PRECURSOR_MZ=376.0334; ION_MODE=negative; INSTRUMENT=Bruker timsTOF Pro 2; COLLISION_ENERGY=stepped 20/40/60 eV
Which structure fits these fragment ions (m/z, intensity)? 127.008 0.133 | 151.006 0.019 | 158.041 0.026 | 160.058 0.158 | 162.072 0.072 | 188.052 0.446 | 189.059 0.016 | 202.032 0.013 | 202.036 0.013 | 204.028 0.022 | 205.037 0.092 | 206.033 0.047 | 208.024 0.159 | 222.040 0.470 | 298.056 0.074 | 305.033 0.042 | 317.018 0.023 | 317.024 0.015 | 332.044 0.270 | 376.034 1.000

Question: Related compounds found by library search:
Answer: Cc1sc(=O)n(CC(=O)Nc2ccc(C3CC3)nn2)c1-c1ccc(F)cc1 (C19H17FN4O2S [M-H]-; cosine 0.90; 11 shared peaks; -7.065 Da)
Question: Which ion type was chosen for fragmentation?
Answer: [M-H]-
Question: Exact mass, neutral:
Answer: 377.0401
Question: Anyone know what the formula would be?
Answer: C17H13ClFN3O2S
Question: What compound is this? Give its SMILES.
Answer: Cc1sc(=O)n(CC(=O)Nc2ccc(Cl)cn2)c1-c1ccc(F)cc1
